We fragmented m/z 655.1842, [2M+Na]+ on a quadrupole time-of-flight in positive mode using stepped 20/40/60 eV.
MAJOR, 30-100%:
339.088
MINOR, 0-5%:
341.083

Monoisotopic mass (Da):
316.0979
Anyone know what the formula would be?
C17H17ClN2O2
